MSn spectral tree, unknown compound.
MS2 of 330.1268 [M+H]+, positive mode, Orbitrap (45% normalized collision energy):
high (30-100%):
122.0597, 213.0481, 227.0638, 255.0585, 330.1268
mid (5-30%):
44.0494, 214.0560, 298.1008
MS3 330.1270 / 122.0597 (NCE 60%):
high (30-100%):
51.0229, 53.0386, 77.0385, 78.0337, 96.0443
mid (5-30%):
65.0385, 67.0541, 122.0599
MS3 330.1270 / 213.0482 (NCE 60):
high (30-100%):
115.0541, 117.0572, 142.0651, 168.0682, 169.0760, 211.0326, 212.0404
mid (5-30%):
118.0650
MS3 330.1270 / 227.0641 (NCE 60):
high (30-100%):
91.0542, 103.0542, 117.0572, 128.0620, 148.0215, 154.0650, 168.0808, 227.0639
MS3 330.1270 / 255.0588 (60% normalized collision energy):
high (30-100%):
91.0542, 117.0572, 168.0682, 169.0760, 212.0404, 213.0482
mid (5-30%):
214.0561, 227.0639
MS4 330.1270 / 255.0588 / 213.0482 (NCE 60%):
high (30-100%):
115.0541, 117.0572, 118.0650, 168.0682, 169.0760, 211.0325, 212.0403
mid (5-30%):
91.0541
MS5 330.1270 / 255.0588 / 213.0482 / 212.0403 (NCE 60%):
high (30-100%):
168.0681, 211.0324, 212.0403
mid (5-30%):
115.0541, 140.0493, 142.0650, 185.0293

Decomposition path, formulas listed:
C17H20N3O2S+, minus C5H11NO2 gives C12H9N2S+
C17H20N3O2S+, minus C4H9NO2 gives C13H11N2S+
C17H20N3O2S+, minus C3H9NO gives C14H11N2OS+, minus C2H2O gives C12H9N2S+, minus H gives C12H8N2S+
Molecular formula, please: C17H19N3O2S
Which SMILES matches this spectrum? COCCNC(=O)CCc1csc2nc(-c3ccccc3)cn12
